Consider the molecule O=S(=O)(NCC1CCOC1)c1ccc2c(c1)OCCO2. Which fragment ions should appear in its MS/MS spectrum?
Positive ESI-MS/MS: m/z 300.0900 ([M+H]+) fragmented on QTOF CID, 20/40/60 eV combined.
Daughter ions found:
+, <5%:
79.0544, 85.0650, 100.0760, 183.0113
++, 5-30%:
77.0385, 79.0179, 84.0806, 151.0394, 163.0506, 201.0034, 300.0908
+++, >30%:
107.0131, 135.0445, 199.0065
CCS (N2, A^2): 163.6
